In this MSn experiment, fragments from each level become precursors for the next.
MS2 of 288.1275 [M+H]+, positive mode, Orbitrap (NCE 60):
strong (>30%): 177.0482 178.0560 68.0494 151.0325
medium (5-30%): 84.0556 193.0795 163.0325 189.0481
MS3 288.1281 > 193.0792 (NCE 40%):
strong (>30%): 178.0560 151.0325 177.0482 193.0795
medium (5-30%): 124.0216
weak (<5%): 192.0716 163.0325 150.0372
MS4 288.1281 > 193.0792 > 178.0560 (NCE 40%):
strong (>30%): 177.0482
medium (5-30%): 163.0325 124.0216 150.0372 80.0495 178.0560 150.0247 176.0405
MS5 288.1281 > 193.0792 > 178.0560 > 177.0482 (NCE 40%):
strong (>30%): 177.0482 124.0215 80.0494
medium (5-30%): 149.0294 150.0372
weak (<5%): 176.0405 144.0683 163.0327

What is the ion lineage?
C14H18N5S+ -(C4H5N3)-> C10H13N2S+ -(CH3)-> C9H10N2S+ -(H)-> C9H9N2S+
{"formula": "C14H17N5S", "smiles": "CC(C)c1nc2ccc(NCc3cnnn3C)cc2s1"}
